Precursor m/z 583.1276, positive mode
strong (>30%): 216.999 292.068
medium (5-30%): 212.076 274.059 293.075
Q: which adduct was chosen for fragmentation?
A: [2M+H]+
Q: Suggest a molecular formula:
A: C11H17NO4S2
Q: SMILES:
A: Cc1sc(C(=O)NCC(C)O)cc1CS(C)(=O)=O
Q: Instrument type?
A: Bruker timsTOF Pro 2
Q: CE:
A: 40 eV
Q: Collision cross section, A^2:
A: 215.5
